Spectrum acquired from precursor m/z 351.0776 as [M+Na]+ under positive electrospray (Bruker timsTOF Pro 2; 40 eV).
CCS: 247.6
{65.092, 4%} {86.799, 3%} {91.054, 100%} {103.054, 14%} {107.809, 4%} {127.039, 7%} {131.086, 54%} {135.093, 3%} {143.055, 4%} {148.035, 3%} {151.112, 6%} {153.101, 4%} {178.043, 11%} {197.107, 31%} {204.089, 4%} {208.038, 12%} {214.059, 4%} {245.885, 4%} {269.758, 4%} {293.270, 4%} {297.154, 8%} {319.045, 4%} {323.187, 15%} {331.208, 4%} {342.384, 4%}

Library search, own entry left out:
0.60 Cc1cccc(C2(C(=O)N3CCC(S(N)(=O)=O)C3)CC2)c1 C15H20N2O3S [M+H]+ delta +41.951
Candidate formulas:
C17H16N2O3S (+0.7 ppm), C13H20F3O2PS (+3.1 ppm), C11H17N6O2PS (+3.8 ppm); 78 CHNOPSFCl formulas within 10 ppm
Which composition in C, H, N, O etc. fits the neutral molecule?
C17H16N2O3S
Main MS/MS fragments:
91.054 C7H7+
Any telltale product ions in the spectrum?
91.054 = benzyl/tropylium
What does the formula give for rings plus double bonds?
11
Structure, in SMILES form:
Cc1ccc(-c2noc(CS(=O)(=O)Cc3ccccc3)n2)cc1
